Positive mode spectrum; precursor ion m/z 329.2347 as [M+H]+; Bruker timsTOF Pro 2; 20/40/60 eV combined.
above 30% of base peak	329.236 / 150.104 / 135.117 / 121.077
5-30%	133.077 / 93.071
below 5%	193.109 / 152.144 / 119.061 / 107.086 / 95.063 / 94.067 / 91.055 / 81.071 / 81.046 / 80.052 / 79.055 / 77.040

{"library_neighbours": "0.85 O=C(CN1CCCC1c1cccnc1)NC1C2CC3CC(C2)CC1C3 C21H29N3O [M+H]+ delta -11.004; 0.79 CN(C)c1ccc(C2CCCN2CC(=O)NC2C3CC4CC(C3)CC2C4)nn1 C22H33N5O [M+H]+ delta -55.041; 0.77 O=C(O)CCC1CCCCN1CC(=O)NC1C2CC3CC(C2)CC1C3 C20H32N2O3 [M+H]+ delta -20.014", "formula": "C19H28N4O", "fragments": "150.104 C8H12N3+; 135.117 C10H15+; 133.077 C8H9N2+; 121.077 C7H9N2+; 107.086 C8H11+; 93.071 C7H9+; 81.046 C4H5N2+; 79.055 C6H7+", "smiles": "O=C(CN1CCCC1c1ccn[nH]1)NC1C2CC3CC(C2)CC1C3", "name": "N-(adamantan-2-yl)-2-[2-(1H-pyrazol-5-yl)pyrrolidin-1-yl]acetamide"}
